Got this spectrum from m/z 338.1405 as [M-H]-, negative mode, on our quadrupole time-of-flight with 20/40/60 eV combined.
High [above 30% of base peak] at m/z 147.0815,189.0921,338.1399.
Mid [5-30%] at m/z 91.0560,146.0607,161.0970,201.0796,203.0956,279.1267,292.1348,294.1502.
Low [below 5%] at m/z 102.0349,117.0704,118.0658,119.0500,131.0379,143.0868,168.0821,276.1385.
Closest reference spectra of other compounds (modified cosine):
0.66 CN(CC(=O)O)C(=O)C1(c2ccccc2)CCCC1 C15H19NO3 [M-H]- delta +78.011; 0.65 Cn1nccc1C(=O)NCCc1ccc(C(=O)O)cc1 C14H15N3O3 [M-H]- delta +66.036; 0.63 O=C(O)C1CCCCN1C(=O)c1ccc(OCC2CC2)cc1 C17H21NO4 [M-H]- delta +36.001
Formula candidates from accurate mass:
C17H22FNO5 (-1.3 ppm), C20H21NO4 (+2.1 ppm), C18H23F2NOS (+2.8 ppm), C12H25N3O6S (+4.0 ppm); 46 CHNOPSFCl formulas within 10 ppm
Candidate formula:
C20H21NO4
Enter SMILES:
O=C(O)CN(Cc1ccccc1)C(=O)c1cccc(C2CCOC2)c1
